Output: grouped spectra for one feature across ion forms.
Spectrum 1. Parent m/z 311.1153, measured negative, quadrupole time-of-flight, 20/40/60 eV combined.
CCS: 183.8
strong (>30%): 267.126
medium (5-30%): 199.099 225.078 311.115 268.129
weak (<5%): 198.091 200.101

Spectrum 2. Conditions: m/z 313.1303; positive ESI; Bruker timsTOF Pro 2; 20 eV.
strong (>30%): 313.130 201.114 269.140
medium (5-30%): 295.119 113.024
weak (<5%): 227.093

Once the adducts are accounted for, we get 312.1226 from 311.1153 as [M-H]-, 312.1230 from 313.1303 as [M+H]+.
Formula: C16H16N4O3
Fragments: from the [M-H]- precursor, 267.126 C15H15N4O-, 225.078 C12H9N4O-, 199.099 C11H11N4-
Smiles: O=C(O)C1(C(=O)Nc2cccc(-c3nc(C4CC4)n[nH]3)c2)CC1
